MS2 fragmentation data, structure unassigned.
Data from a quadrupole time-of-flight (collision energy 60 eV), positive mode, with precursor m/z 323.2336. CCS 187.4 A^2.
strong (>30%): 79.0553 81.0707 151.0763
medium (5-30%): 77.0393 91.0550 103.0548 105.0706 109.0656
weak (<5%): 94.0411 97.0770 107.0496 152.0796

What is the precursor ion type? [M+H]+
What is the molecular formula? C18H30N2O3
Any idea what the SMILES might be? Cc1oc(C(C)C)cc1C(=O)N1CCN(CC(C)(C)O)CC1C
